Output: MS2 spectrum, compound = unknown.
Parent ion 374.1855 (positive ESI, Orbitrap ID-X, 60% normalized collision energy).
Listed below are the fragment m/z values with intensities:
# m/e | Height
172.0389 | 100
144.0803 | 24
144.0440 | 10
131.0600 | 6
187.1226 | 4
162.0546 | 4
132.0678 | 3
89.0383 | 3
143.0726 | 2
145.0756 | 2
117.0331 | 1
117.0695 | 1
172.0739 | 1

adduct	[M+H]+
neutral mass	373.1790
precursor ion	C23H24N3O2+
formula	C23H23N3O2
groups	amide, benzene ring, pyridine, indole
smiles	CC(C)n1cc(C(=O)NCCc2c[nH]c3ccccc23)c2ccccc2c1=O
